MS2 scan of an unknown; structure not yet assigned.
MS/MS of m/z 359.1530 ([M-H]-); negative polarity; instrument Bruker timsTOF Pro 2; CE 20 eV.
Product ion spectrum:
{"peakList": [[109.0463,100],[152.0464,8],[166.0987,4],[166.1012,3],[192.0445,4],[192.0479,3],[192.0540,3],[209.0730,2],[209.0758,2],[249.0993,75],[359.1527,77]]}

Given [M-H]-, one obtains M = 359.1530 + 1.0073 = 360.1603 Da.
Of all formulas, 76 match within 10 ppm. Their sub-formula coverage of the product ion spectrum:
C11H21FN10OS -0.5 ppm, 100%
C18H21FN4O3 +1.4 ppm, 100%
C12H22FN8O2P +4.3 ppm, 100%
Tied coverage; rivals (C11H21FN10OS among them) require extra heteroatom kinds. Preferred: C18H21FN4O3, +1.4 ppm, RDBE 10.
Peak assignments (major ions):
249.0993 C11H13N4O3-, loss of C7H7F
192.0479 C10H7FNO2-, loss of C8H13N3O
166.0987 C8H12N3O-, loss of C10H8FNO2
109.0463 C7H6F-, loss of C11H14N4O3
Fragment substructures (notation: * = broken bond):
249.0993 *C(=O)NCC(=O)N1CCC(c2nc(C)no2)CC1
192.0479 *C(=O)CNC(=O)Cc1cccc(F)c1
166.0987 *N1CCC(c2nc(C)no2)CC1
109.0463 *Cc1cccc(F)c1
Final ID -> Cc1noc(C2CCN(C(=O)CNC(=O)Cc3cccc(F)c3)CC2)n1 | C18H21FN4O3
